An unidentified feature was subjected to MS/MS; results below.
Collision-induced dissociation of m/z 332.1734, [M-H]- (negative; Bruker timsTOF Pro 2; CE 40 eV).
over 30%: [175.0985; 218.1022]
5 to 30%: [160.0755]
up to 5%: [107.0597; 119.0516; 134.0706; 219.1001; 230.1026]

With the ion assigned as [M-H]-, the free molecule has mass 332.1734 + 1.0073 = 333.1807.
Formula: C16H23N5O3, +1.8 ppm, RDBE 8 (one of 23 candidates at 10 ppm).
Explaining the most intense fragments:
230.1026 C11H12N5O-, loss of C5H10O2
175.0985 C9H11N4-, loss of C7H11NO3
Parts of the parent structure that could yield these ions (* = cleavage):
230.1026 *CNC(=O)c1cc(-c2c(C)nn(C)c2C)n[nH]1
175.0985 *c1cc(-c2c(C)nn(C)c2C)n[nH]1
Final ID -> Cc1nn(C)c(C)c1-c1cc(C(=O)NCCC(=O)OC(C)C)[nH]n1 | C16H23N5O3
